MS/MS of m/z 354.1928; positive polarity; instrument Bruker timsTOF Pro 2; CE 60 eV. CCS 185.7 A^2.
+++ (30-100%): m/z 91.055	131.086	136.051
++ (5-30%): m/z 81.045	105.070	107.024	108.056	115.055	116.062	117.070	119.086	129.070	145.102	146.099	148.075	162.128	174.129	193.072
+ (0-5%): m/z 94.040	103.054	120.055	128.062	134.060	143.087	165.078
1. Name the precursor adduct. [M+H]+
2. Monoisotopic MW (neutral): 353.1852
3. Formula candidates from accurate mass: C10H25FN9O2P (+0.7 ppm), C19H23N5O2 (+1.0 ppm), C14H26F3N5S (-1.6 ppm), C17H28N3O3P (-3.7 ppm), C15H31NO6S (-4.8 ppm); 34 CHNOPSFCl formulas within 10 ppm
4. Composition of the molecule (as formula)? C19H23N5O2
5. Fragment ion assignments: 193.072 C8H9N4O2+, 174.129 C12H16N+, 131.086 C10H11+, 117.070 C9H9+, 91.055 C7H7+
6. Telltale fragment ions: 91.055 = benzyl/tropylium
7. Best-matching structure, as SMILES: C(c1nc2c(=O)n(C)c(=O)n(C)c2[nH]1)N1CCCc2ccccc2CC1
